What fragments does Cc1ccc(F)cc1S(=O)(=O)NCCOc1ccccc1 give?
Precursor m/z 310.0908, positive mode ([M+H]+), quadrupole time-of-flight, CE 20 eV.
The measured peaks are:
109.046,9; 127.056,5; 173.008,34; 216.049,100
CCS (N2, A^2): 176.1
